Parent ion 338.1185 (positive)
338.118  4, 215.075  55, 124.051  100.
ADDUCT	[M+H]+
FORMULA	C15H17ClFN5O
SMILES	Cn1cc(NC(=O)N2CCN(c3ccc(F)cc3Cl)CC2)cn1
NAME	4-(2-chloro-4-fluorophenyl)-N-(1-methyl-1H-pyrazol-4-yl)piperazine-1-carboxamide
INSTRUMENT	Bruker timsTOF Pro 2
COLLISION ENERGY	20 eV
CCS	188.3
